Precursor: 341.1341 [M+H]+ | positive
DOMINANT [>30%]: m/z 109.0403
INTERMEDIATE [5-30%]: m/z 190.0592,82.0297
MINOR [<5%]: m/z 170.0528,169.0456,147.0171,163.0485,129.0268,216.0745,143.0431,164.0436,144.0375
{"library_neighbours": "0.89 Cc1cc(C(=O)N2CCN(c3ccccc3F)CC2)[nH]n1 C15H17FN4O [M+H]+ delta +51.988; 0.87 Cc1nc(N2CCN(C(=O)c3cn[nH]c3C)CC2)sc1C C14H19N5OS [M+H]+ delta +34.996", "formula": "C14H15F3N6O", "precursor_ion": "C14H16F3N6O+", "fragments": "190.0592 C7H7F3N3+, 170.0528 C7H6F2N3+, 147.0171 C5H2F3N2+, 109.0403 C5H5N2O+, 82.0297 C4H4NO+", "rdbe": "9", "smiles": "Cc1[nH]ncc1C(=O)N1CCN(c2nccc(C(F)(F)F)n2)CC1", "instrument": "Bruker timsTOF Pro 2", "collision_energy": "60 eV", "ccs": "180.2"}
